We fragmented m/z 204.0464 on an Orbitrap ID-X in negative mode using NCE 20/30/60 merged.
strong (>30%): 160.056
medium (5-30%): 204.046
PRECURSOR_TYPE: [M-H]-
If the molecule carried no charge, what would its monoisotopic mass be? 205.0539
Elemental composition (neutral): C11H8FNO2
Best-matching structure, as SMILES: Cc1cc(F)c2ncc(C(=O)O)cc2c1
Any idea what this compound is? 8-fluoro-6-methylquinoline-3-carboxylic acid
